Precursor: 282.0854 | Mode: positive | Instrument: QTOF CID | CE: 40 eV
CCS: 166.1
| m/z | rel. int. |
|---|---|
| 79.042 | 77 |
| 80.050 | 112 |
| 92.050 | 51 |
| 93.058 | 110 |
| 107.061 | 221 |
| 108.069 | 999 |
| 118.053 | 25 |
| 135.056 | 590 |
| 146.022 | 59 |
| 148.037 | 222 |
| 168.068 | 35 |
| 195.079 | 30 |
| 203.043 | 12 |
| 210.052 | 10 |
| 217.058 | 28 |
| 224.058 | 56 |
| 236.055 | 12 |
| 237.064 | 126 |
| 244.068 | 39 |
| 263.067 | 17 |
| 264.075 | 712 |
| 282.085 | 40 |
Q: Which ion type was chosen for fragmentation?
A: [M+H]+
Q: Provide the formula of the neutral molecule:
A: C13H10F3N3O
Q: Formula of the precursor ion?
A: C13H11F3N3O+
Q: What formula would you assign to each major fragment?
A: 264.075 C13H9F3N3+; 148.037 C6H5F3N+; 135.056 C7H7N2O+; 108.069 C6H8N2+; 107.061 C6H7N2+
Q: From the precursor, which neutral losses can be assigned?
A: H2O (water) to 264.075
Q: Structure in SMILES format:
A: FC(F)(F)c1ccc(C(=O)NCc2ccncc2)nc1
